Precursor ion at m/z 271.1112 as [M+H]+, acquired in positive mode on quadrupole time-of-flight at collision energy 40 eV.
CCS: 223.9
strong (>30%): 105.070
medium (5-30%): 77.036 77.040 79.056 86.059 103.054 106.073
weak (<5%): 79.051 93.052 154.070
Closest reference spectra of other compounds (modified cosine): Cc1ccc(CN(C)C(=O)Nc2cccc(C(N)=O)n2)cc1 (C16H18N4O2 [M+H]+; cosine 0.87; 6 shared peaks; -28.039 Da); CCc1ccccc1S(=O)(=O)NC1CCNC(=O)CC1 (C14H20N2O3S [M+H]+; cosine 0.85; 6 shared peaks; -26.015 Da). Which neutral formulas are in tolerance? C12H18N2O3S (+0.4 ppm), C17H15FO2 (-6.2 ppm), C12H21ClF2S (+6.9 ppm); 30 CHNOPSFCl formulas within 10 ppm. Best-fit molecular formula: C12H18N2O3S. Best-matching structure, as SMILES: Cc1ccc(C)c(S(=O)(=O)NCCCC(N)=O)c1.
